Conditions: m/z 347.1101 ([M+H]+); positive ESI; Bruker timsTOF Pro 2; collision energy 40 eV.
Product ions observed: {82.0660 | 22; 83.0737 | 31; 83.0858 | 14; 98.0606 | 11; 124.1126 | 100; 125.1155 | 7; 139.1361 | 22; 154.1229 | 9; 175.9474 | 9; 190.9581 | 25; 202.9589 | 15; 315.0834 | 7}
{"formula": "C14H22N2O4S2", "smiles": "c1(C(=O)OC)ncsc1S(=O)(=O)N1CCCC(C(C)(C)C)C1"}
